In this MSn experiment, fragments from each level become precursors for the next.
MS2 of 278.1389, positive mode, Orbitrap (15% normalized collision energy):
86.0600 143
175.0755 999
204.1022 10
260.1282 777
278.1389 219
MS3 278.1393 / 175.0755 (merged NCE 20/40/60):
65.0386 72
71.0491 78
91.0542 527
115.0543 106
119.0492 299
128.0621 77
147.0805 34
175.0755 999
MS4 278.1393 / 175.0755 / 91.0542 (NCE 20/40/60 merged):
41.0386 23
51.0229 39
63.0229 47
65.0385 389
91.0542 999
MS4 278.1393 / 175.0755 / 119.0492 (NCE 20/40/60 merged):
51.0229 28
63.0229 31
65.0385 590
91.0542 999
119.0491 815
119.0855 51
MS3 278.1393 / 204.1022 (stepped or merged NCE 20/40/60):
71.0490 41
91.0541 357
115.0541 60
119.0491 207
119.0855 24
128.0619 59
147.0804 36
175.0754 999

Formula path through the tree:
C15H20NO4+, minus C4H9NO2 gives C11H11O2+, minus C4H4O2 gives C7H7+
C15H20NO4+, minus C4H9NO2 gives C11H11O2+, minus C3H4O gives C8H7O+
C15H20NO4+, minus C3H6O2 gives C12H14NO2+
Q: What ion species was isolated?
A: [M+H]+
Q: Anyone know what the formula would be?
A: C15H19NO4
Q: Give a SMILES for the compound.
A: CC(CNC(=O)c1cccc(C2CCOC2)c1)C(=O)O
